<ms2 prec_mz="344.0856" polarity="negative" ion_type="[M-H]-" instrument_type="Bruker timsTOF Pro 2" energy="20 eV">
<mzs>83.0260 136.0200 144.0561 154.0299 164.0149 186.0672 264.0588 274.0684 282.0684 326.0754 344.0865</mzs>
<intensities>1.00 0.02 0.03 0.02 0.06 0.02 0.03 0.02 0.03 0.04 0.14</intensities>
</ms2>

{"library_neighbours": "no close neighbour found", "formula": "C17H13F2N3O3", "neutral_losses": "H2O (water) to 326.0754", "smiles": "Cc1nc(C(NC(=O)c2cc(F)ccc2O)c2ccccc2F)no1"}
